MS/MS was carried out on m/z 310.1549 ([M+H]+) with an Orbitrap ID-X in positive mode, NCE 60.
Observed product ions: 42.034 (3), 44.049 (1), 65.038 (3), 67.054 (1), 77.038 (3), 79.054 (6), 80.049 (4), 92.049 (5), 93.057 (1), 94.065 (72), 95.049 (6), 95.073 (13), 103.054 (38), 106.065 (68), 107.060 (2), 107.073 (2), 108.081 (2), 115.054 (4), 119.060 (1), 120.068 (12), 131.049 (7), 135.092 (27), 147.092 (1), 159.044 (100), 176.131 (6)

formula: C18H19N3O2
smiles: Cc1c(C(=O)NCc2cccc(N(C)C)n2)oc2ccccc12
